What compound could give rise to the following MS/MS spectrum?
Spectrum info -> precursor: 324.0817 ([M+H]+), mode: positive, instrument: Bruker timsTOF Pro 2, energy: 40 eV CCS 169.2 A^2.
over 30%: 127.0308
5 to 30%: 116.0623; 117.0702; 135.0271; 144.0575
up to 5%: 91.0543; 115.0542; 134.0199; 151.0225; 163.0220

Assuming [M+H]+, what neutral mass results? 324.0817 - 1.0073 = 323.0744 Da.
Accurate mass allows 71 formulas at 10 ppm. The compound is C14H14FN3O3S (+1.3 ppm, 9 rings plus double bonds).
The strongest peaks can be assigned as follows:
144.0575 C5H7FN3O+, loss of C9H8O2S
127.0308 C5H4FN2O+, loss of C9H11NO2S
117.0702 C9H9+, loss of C5H6FN3O3S
116.0623 C4H7FN3+, loss of C10H8O3S
115.0542 C9H7+, loss of C5H8FN3O3S
91.0543 C7H7+, loss of C7H8FN3O3S; benzyl/tropylium
Suggested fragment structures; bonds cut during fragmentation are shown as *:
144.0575 *NC(=O)c1n[nH]c(C)c1F
127.0308 *C(=O)c1n[nH]c(C)c1F
All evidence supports C14H14FN3O3S with the connectivity Cc1[nH]nc(C(=O)NC2CCS(=O)(=O)c3ccccc32)c1F.
